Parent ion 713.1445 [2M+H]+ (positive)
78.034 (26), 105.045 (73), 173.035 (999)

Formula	C17H13ClN4O3
Smiles	CNC(=O)c1cc(NC(=O)c2cnc3ccccn3c2=O)ccc1Cl
Instrument	Bruker timsTOF Pro 2
Collision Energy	60 eV
Ccs	250.3
